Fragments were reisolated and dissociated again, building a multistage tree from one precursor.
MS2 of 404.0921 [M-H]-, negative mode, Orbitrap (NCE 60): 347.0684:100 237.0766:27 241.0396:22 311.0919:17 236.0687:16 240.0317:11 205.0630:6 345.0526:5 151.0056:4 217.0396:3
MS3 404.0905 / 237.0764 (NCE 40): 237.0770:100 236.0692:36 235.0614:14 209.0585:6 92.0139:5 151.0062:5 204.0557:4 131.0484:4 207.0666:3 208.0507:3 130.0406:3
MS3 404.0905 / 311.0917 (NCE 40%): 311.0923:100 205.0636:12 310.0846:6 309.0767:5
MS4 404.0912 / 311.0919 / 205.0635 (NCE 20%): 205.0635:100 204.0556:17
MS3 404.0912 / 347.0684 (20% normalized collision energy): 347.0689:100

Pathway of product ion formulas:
C21H15ClN5O2-, minus C8H6ClNO gives C13H9N4O-
C21H15ClN5O2-, minus C2H4ClNO gives C19H11N4O-, minus C6H4NO gives C13H7N3-
C21H15ClN5O2-, minus C2H3NO gives C19H12ClN4O-
formula	C21H16ClN5O2
smiles	CNC(=O)c1cc(C(=O)c2ccc3nc(Nc4ccc(Cl)cc4)[nH]c3c2)ccn1
name	4-{2-[(4-CHLOROPHENYL)AMINO]-1H-1,3-BENZODIAZOLE-5-CARBONYL}-N-METHYLPYRIDINE-2-CARBOXAMIDE
